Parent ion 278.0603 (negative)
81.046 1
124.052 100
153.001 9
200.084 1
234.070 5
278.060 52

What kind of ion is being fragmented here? [M-H]-
Which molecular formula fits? C12H13N3O3S
What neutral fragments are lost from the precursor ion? CO2 (carbon dioxide) to 234.070
Inferred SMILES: Cn1nccc1C(=O)NC(CC(=O)O)c1cccs1
Compound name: 3-[(1-methyl-1H-pyrazol-5-yl)formamido]-3-(thiophen-2-yl)propanoic acid
Instrument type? Bruker timsTOF Pro 2
Energy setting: 20/40/60 eV combined
Collision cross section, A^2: 164.1
